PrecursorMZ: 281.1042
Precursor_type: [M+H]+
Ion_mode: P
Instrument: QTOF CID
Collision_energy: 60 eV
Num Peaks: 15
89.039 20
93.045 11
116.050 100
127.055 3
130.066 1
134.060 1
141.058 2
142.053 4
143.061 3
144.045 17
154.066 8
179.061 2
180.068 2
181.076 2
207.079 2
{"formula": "C15H12N4O2", "groups": "amide, benzene ring, pyridine, indole", "smiles": "NC(=O)c1ccc(NC(=O)c2cccc3cc[nH]c23)cn1"}
